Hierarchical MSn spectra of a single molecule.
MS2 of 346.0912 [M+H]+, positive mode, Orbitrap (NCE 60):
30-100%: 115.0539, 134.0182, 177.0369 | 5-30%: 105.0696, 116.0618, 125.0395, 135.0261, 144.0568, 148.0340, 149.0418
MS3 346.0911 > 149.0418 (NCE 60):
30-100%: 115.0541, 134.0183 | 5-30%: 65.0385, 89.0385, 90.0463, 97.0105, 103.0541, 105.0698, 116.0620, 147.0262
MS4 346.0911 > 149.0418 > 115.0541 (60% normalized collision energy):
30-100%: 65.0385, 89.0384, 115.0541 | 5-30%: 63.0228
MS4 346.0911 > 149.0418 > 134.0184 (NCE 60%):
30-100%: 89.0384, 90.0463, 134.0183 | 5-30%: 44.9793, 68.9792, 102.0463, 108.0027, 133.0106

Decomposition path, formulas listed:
C18H17FNO3S+ -(C9H8FNO3)-> C9H9S+ -(H2S)-> C9H7+
C18H17FNO3S+ -(C9H8FNO3)-> C9H9S+ -(CH3)-> C8H6S+
{"formula": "C18H16FNO3S", "smiles": "O=C(COc1ccccc1F)NCCc1ccc(-c2ccoc2)s1"}
